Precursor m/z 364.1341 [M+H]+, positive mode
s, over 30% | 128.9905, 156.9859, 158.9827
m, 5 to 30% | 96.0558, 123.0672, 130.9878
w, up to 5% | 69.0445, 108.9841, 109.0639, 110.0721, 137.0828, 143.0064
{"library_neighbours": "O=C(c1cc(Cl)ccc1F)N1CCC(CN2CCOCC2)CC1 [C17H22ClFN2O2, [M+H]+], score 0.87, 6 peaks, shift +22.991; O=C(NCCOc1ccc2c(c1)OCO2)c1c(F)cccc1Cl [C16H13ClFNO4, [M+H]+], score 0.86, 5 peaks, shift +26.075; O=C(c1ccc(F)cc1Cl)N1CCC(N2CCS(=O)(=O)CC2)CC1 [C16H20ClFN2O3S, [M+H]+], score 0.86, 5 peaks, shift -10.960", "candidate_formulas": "C17H19ClFN5O (+1.7 ppm), C17H21F4NOS (-3.2 ppm), C20H18ClN5 (+4.8 ppm); 93 CHNOPSFCl formulas within 10 ppm", "formula": "C17H19ClFN5O", "precursor_ion": "C17H20ClFN5O+", "fragments": "156.9859 C7H3ClFO+, 128.9905 C6H3ClF+, 96.0558 C4H6N3+", "rdbe": "10", "groups": "amide; tertiary amine; benzene ring; pyrrolidine; pyrimidine; aryl fluoride; aryl chloride", "smiles": "CN(Cc1nccc(N)n1)C1CCN(C(=O)c2ccc(F)c(Cl)c2)C1", "instrument": "Bruker timsTOF Pro 2", "collision_energy": "60 eV", "ccs": "183.7"}
